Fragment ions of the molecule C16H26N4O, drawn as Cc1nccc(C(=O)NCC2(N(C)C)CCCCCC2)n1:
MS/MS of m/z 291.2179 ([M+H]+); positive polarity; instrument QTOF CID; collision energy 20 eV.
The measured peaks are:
# Big peaks (30-100%)
246.1605 [C14H20N3O+], 138.0667 [C6H8N3O+], 291.2182 [C16H27N4O+], 109.1018 [C8H13+]
# Small peaks (0-5%)
150.0664 [C7H8N3O+]
